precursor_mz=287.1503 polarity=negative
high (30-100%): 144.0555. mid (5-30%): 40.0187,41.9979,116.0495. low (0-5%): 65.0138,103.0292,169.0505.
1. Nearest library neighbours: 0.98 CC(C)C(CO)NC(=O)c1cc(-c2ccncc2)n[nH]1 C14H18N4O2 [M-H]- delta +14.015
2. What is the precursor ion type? [M-H]-
3. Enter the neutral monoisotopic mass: 288.1586
4. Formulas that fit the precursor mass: C14H24O6 (+1.0 ppm), C15H20N4O2 (-3.6 ppm), C7H22ClFN8O (-4.6 ppm); 9 CHNOPSFCl formulas within 5 ppm
5. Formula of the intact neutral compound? C15H20N4O2
6. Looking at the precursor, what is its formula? C15H19N4O2-
7. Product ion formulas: 144.0555 C8H6N3-; 65.0138 C3HN2-; 41.9979 CNO-; 40.0187 C2H2N-
8. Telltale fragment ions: 41.9979 = cyanate
9. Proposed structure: CCC(C)C(CO)NC(=O)c1cc(-c2ccccn2)n[nH]1
10. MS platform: Orbitrap ID-X
11. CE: 60% (normalized)
